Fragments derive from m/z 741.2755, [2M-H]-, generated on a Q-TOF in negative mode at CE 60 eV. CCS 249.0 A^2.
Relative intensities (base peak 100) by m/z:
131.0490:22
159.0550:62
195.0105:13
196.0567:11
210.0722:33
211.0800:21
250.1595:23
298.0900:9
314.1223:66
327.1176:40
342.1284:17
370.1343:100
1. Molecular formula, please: C18H21N5O2S
2. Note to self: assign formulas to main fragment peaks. 370.1343 C18H20N5O2S-; 211.0800 C11H15O2S-
3. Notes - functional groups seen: aniline nitrogen, sulfonamide, benzene ring
4. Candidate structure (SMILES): Cc1c(C)c(C)c(S(=O)(=O)Nc2cccc(-c3nnn[nH]3)c2)c(C)c1C
